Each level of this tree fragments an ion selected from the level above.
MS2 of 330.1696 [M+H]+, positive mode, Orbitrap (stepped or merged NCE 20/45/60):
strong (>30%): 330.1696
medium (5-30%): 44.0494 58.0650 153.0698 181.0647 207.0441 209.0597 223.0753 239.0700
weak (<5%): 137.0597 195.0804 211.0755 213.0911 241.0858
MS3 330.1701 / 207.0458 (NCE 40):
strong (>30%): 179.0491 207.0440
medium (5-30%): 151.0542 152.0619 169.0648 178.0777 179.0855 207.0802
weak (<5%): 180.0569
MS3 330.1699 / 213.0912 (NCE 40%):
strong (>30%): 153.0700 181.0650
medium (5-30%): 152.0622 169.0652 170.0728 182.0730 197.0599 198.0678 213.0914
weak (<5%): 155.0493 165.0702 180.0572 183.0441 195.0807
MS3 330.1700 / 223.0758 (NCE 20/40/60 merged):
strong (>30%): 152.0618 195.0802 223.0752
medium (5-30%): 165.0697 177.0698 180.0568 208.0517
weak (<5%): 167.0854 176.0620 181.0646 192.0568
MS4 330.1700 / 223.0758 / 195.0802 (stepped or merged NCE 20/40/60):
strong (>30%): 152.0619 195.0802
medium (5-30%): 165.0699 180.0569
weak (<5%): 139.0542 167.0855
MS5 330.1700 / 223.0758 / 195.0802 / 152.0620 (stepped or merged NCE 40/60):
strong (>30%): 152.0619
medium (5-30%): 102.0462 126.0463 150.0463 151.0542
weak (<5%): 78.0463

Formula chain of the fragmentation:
C19H24NO4+, minus C5H11NO2 gives C14H13O2+
C19H24NO4+, minus C4H13NO2 gives C15H11O2+, minus CO gives C14H11O+, minus C2H3O gives C12H8+
Molecular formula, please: C19H23NO4. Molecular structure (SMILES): COC1=CC2C3Cc4ccc(OC)c(O)c4C2(CCN3C)CC1=O. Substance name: Sinomenine. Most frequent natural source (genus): Sinomenium.
